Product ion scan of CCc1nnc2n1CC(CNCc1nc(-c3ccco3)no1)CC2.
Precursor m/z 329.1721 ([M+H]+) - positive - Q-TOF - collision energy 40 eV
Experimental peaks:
m/z (Th):
111.0799; 121.0405; 122.0722; 124.0879; 136.0879; 150.1034; 162.1033; 164.1191; 193.1456
Abund:
6; 10; 7; 7; 10; 100; 5; 31; 96
CCS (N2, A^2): 171.0
